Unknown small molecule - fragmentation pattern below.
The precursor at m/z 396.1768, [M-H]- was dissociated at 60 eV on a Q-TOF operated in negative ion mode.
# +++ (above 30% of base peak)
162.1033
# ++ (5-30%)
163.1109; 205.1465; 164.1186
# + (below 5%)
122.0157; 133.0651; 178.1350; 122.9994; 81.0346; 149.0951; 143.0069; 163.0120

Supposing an [M-H]- ion, M works out to 396.1768 + 1.0073 = 397.1841 Da.
The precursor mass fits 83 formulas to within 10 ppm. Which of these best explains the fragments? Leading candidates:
C17H22F3N7O +0.7 ppm, 100%
C19H26ClF2N5 -1.0 ppm, 100%
C19H28FN3O3S +1.3 ppm, 100%
C14H23F4N7O2 -2.2 ppm, 100%
C11H27N9O5S -3.8 ppm, 100%
Same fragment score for C17H22F3N7O and C19H26ClF2N5; reported formula C17H22F3N7O (error +0.7 ppm, RDBE 9).
Diagnostic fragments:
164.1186 C9H14N3-, loss of C8H7F3N4O
162.1033 C9H12N3-, loss of C8H9F3N4O
The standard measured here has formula C17H22F3N7O and structure CC1c2nnc(C3CCCC3)n2CCN1C(=O)Nc1cnn(CC(F)(F)F)c1.
